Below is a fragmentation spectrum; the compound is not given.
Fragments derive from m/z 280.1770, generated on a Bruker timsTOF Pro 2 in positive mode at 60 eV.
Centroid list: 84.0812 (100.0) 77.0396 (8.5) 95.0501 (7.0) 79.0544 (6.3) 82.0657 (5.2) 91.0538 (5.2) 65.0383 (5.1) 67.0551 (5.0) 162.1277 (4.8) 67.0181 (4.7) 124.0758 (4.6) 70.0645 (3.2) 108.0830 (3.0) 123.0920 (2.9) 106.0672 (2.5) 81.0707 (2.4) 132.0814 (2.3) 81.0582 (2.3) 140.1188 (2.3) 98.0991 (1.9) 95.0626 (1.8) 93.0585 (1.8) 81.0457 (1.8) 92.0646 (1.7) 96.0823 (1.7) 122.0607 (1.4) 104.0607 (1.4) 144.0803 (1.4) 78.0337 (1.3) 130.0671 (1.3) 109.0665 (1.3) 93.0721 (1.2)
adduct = [M+H]+
formula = C13H21N5O2
smiles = O=C(CC1(O)CCC1)N1CCCCC1Cc1nn[nH]n1
